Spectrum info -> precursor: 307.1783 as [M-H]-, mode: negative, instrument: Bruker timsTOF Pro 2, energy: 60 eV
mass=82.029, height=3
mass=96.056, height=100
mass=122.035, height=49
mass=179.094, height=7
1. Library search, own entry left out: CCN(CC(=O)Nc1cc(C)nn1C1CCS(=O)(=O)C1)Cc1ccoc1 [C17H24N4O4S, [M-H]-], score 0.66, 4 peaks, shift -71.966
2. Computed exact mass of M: 308.1848
3. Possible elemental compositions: C15H24N4O3 (+2.4 ppm), C13H21FN8 (-5.7 ppm), C9H25N8O2P (+5.7 ppm), C15H24F4N2 (-6.4 ppm); 14 CHNOPSFCl formulas within 10 ppm
4. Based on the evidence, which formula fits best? C15H24N4O3
5. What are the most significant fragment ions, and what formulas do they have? 179.094 C8H11N4O-; 122.035 C5H4N3O-; 96.056 C4H6N3-
6. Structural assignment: Cc1cc(NC(=O)CN2CCCC2C(=O)O)n(C(C)(C)C)n1
